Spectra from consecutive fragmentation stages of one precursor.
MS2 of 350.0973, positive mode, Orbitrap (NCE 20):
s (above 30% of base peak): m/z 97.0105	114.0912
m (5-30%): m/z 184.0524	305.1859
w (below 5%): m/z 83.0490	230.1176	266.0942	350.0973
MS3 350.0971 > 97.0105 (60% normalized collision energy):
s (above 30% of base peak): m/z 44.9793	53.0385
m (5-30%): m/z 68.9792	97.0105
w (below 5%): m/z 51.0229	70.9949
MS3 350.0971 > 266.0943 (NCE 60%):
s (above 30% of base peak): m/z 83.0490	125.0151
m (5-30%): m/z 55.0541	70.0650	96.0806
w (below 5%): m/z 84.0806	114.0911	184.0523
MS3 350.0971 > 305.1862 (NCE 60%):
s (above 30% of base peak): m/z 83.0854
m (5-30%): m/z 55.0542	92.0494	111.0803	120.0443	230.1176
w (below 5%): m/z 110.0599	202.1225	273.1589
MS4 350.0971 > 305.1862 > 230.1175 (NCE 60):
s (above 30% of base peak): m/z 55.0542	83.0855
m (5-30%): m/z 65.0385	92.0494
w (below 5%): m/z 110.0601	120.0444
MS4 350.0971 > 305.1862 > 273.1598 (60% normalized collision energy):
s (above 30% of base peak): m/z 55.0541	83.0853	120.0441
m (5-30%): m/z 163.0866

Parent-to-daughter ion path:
C18H21ClNO2S+ -(C13H16ClNO2)-> C5H5S+
C18H21ClNO2S+ -(C4H4S)-> C14H17ClNO2+
ADDUCT: [M+H]+
FORMULA: C18H20ClNO2S
SMILES: O=C(Cc1ccccc1Cl)N(Cc1cccs1)C1CCOCC1
